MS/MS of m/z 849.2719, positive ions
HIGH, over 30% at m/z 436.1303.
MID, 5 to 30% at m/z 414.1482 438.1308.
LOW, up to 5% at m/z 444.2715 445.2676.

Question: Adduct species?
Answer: [2M+Na]+
Question: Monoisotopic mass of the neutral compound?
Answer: 413.1409
Question: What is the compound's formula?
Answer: C21H23N3O4S
Question: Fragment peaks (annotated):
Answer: 436.1303 C21H23N3NaO4S+
Question: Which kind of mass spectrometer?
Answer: Bruker timsTOF Pro 2
Question: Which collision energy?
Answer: 60 eV
Question: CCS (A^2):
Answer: 289.0
